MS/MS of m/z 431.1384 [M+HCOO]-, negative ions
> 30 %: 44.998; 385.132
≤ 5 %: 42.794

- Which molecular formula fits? C21H23ClN2O3
- Best-matching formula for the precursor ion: C22H24ClN2O5-
- Assigned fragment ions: 385.132 C21H22ClN2O3-
- What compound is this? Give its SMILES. O=C1CCCc2cc(C(=O)N(CCCO)Cc3cccc(Cl)c3)ccc2N1
- Compound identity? N-[(3-chlorophenyl)methyl]-N-(3-hydroxypropyl)-2-oxo-2,3,4,5-tetrahydro-1H-1-benzazepine-7-carboxamide
- Instrument: Orbitrap ID-X
- CE: 15% (normalized)
